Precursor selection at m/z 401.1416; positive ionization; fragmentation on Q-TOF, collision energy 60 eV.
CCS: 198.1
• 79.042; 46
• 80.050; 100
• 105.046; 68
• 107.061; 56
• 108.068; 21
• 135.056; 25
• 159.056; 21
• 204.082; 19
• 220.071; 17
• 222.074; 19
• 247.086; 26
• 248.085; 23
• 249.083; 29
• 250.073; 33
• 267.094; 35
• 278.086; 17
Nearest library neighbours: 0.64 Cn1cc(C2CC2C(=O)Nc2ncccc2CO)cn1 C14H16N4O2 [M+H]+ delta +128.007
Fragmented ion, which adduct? [M+H]+
Monoisotopic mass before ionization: 400.1336
Top-ranked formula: C23H17FN4O2
Give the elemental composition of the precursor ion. C23H18FN4O2+
Loss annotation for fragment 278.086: C6H7N2O
Structure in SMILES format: O=C1c2[nH]nc(-c3ccccc3O)c2C(c2ccccc2F)N1Cc1ccncc1
